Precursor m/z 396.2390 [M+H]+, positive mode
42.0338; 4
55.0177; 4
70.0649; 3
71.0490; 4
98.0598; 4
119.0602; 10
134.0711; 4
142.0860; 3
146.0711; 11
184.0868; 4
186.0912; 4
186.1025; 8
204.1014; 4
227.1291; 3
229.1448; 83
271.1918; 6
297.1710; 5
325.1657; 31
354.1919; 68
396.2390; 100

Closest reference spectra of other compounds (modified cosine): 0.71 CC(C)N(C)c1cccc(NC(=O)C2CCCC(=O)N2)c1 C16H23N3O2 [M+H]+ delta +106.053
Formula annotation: C22H29N5O2
Formula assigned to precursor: C22H30N5O2+
Which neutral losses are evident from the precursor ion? C3H6 (propene) to 354.1919
Q: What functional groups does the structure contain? amide, lactam, benzene ring, pyrrolidine, imidazole
What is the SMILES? CC(C)n1c(N2CC3CN(C(=O)C4CCC(=O)NC4)CC3C2)nc2ccccc21
Which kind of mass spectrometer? Orbitrap ID-X, MSn scans merged into one pseudo-MS2
Which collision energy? NCE 20/40/45/60 merged
